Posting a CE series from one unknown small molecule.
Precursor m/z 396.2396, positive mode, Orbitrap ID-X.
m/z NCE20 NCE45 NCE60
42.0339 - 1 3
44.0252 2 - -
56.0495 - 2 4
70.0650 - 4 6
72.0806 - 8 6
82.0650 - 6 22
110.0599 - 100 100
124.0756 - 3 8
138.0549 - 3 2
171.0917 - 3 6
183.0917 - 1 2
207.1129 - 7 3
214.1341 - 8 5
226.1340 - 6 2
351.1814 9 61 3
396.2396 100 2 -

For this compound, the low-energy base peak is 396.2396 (C22H30N5O2+) and the high-energy base peak is 110.0599 (C6H8NO+).
adduct	[M+H]+
fragments	351.1814 C20H23N4O2+; 110.0599 C6H8NO+; 82.0650 C5H8N+
formula	C22H29N5O2
smiles	CN(C)CCN1CC(C(=O)N2CCN(c3ccnc4ccccc34)CC2)CC1=O
